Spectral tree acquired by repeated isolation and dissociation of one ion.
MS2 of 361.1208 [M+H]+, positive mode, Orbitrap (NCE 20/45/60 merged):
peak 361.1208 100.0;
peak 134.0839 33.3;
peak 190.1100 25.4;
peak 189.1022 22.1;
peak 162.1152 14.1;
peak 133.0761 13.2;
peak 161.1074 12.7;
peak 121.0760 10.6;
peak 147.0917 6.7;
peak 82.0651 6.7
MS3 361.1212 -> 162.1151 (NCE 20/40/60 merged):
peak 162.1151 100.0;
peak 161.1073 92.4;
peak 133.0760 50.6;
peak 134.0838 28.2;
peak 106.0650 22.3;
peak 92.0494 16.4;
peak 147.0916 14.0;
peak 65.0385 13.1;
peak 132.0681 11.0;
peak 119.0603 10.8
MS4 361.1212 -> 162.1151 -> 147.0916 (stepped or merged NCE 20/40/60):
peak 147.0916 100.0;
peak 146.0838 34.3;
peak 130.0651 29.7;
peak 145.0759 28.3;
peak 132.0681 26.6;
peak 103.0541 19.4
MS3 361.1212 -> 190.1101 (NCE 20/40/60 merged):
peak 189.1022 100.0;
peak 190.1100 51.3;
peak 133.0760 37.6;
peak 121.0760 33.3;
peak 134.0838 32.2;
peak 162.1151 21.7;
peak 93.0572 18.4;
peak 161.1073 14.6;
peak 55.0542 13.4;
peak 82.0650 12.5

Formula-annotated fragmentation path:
C18H21N2O4S+ -(C8H7O4S)-> C10H14N2+ -(CH3)-> C9H11N2+
C18H21N2O4S+ -(C7H7O3S)-> C11H14N2O+
What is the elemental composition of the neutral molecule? C18H20N2O4S. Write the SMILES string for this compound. COc1ccc(S(=O)(=O)Nc2cccc(N3CCCCC3=O)c2)cc1.
